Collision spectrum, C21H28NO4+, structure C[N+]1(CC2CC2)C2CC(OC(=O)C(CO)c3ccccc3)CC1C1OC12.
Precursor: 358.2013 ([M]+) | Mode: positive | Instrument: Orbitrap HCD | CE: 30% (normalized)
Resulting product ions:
{"ms2": [[55.054,19.9,"C4H7+"],[121.064,63.6,"C8H9O+"],[122.096,48.2,"C8H12N+"],[138.091,100.0,"C8H12NO+"],[140.107,30.0,"C8H14NO+"],[152.107,16.4,"C9H14NO+"],[156.102,44.5,"C8H14NO2+"],[192.138,31.9,"C12H18NO+"],[210.149,81.9,"C12H20NO2+"],[288.159,35.0,"C17H22NO3+"],[304.154,30.5,"C17H22NO4+"],[358.200,31.9,"C21H28NO4+"]]}
